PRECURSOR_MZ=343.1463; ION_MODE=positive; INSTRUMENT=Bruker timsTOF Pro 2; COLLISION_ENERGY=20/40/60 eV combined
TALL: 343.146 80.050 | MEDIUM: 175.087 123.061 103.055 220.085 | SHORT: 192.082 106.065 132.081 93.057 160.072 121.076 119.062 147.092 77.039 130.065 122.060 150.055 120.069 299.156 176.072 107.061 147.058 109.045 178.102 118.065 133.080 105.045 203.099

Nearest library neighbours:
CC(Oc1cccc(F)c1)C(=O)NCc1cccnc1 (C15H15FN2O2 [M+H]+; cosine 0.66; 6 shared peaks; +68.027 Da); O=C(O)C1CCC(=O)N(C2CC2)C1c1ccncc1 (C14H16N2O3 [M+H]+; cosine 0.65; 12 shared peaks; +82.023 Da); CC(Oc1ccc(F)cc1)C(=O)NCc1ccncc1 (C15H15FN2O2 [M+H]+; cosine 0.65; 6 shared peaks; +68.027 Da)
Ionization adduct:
[M+H]+
So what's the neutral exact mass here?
342.1380
Which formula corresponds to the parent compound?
C19H19FN2O3
Canonical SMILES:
O=C(O)C1CCC(=O)N(CCc2ccc(F)cc2)C1c1ccncc1
Identify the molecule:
1-[2-(4-fluorophenyl)ethyl]-6-oxo-2-(pyridin-4-yl)piperidine-3-carboxylic acid
